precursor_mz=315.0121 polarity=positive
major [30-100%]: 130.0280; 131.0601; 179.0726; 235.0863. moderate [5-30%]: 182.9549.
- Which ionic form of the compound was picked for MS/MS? [M+H]+
- Provide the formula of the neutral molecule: C15H11BrN2O
- SMILES: Cn1nc(-c2ccc(Br)cc2)c2ccccc2c1=O
- Instrument: Orbitrap ID-X
- Collision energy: NCE 60
